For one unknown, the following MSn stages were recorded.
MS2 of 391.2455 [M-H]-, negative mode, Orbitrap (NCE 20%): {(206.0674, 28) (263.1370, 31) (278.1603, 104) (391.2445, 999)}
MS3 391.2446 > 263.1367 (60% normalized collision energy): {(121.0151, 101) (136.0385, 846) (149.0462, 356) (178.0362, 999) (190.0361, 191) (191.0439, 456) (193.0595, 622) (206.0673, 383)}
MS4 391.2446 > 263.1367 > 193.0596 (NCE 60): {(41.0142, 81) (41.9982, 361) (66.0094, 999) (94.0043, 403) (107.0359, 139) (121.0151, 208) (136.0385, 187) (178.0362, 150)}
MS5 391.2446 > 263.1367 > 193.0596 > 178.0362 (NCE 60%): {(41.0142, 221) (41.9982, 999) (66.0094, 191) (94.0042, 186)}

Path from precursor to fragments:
C19H31N6O3- -(C7H14NO)-> C12H17N5O2- -(C5H10)-> C7H7N5O2- -(CH3)-> C6H4N5O2-
Formula:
C19H32N6O3
So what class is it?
Purines and purine derivatives
Translate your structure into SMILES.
CC(C)CCNC(=O)Cn1c(NCCC(C)C)nc2c1c(=O)n(C)c(=O)n2C
